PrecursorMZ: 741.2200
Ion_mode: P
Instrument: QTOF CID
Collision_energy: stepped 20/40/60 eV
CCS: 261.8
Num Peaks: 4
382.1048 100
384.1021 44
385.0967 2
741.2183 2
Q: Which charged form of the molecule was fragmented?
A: [2M+Na]+
Q: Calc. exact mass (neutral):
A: 359.1149
Q: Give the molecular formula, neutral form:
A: C17H18ClN5O2
